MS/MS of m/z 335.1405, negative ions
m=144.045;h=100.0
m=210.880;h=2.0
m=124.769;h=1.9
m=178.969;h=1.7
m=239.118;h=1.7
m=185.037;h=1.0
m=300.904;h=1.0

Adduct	[M-H]-
Neutral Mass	336.1474
Candidate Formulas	C11H22FN6O3P (+0.8 ppm), C20H20N2O3 (+1.1 ppm), C14H22F2N2O5 (-5.7 ppm), C12H25ClN6OS (-6.3 ppm), C14H25ClN2O5 (+7.7 ppm); 53 CHNOPSFCl formulas within 10 ppm
Formula	C20H20N2O3
Precursor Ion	C20H19N2O3-
Groups	amide; benzene ring; pyridine
Smiles	CCCOc1ccc(CNC(=O)c2c[nH]c(=O)c3ccccc23)cc1
Instrument	Bruker timsTOF Pro 2
Collision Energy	40 eV
Ccs	201.2
